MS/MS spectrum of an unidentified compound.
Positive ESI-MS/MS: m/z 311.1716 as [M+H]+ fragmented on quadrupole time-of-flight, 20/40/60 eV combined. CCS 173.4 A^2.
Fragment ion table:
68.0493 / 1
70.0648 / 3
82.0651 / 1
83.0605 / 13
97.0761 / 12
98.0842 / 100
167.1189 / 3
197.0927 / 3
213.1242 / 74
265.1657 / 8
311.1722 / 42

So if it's [M+H]+, the molecule itself is 311.1716 - 1.0073 = 310.1643 Da.
Elemental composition C14H22N4O4 (+0.7 ppm, RDBE 6), picked from 23 formulas within 10 ppm.
Reading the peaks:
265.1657 C13H21N4O2+, loss of formic acid (or H2O + CO) (CH2O2)
213.1242 C10H17N2O3+, loss of C4H6N2O
98.0842 C5H10N2+, loss of C9H13N2O4
97.0761 C5H9N2+, loss of C9H14N2O4
83.0605 C4H7N2+, loss of C10H16N2O4
Explained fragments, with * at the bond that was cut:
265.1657 *C1(N2CCN(Cc3noc(CC)n3)CC2)CCOC1
213.1242 *CN1CCN(C2(C(=O)O)CCOC2)CC1
98.0842 *CN1CCN(*)CC1
97.0761 *CN1CCN(*)CC1
Identified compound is 3-{4-[(5-ethyl-1,2,4-oxadiazol-3-yl)methyl]piperazin-1-yl}oxolane-3-carboxylic acid; C14H22N4O4; C1CC(C(=O)O)(N2CCN(Cc3noc(CC)n3)CC2)CO1
